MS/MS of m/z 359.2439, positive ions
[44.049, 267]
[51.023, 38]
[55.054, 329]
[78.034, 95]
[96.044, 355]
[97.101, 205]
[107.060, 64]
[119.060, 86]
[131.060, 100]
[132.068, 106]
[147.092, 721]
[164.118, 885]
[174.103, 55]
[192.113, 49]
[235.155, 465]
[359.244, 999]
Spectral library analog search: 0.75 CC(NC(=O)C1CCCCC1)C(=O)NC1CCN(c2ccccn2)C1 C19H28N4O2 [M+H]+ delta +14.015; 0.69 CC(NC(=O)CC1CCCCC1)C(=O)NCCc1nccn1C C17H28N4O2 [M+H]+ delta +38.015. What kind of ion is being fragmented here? [M+H]+. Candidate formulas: C20H38OS2 (+0.6 ppm), C20H30N4O2 (-0.7 ppm), C17H34ClF3N2 (+1.0 ppm), C13H27FN10O (+3.6 ppm); 13 CHNOPSFCl formulas within 5 ppm. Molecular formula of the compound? C20H30N4O2. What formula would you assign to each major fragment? 235.155 C12H19N4O+; 164.118 C9H14N3+; 147.092 C9H11N2+; 132.068 C8H8N2+; 97.101 C7H13+; 96.044 C5H6NO+; 55.054 C4H7+; 44.049 C2H6N+. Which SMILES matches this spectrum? c1cccnc1N1CCC(NC(=O)C(C)NC(=O)CC2CCCCC2)C1. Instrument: Orbitrap ID-X, MSn scans merged into one pseudo-MS2. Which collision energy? NCE 20/40/45/60 merged.
